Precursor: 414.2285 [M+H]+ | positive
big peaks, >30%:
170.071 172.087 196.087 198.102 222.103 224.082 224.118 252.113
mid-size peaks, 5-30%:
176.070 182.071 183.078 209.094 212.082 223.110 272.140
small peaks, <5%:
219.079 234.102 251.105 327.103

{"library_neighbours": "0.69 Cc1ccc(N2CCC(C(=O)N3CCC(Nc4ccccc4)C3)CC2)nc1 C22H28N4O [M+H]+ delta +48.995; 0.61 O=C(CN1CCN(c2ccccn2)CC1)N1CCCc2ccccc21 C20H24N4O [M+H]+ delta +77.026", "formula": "C25H27N5O", "rdbe": "15", "name": "2-[3-(4-PHENYLPIPERAZINE-1-CARBONYL)PHENYL]-3-(PYRROLIDIN-1-YL)PYRAZINE", "smiles": "c1ccccc1N1CCN(C(=O)c2cccc(-c3nccnc3N3CCCC3)c2)CC1", "instrument": "Orbitrap ID-X", "collision_energy": "NCE 60%"}
